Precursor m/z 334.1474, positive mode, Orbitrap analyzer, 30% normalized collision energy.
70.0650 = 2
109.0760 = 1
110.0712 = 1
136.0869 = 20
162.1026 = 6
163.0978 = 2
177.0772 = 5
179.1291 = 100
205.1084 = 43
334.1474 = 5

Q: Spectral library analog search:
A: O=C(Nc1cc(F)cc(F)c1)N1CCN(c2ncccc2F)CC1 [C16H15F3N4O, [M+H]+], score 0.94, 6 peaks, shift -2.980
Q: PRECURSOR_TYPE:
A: [M+H]+
Q: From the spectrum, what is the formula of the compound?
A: C16H17F2N5O
Q: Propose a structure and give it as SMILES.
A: Cc1ccc(N2CCN(C(=O)Nc3cc(F)cc(F)c3)CC2)nn1
